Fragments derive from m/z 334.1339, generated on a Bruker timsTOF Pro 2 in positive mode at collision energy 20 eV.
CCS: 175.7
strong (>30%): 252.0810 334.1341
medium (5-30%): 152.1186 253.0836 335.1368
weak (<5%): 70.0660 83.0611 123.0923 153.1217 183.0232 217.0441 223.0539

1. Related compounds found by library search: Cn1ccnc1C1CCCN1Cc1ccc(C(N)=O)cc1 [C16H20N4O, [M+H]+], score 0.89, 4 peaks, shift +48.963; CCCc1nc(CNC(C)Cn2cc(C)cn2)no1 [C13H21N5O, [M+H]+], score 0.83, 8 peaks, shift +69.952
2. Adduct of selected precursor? [M+H]+
3. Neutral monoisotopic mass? 333.1259
4. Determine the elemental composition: C15H19N5O2S
5. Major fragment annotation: 252.0810 C11H14N3O2S+, 152.1186 C8H14N3+, 123.0923 C7H11N2+
6. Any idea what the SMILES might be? O=S1(=O)NC(CNC(C)Cn2cc(C)cn2)=Nc2ccccc21
